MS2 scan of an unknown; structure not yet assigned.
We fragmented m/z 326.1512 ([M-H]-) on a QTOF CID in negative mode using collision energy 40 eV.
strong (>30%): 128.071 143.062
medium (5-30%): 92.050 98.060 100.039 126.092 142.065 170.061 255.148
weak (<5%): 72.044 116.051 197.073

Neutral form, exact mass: 327.1583
So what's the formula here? C18H21N3O3
IHD? 10
Best-matching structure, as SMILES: C1CCC1N(CC(=O)O)C(=O)CCc1cnn(-c2ccccc2)c1
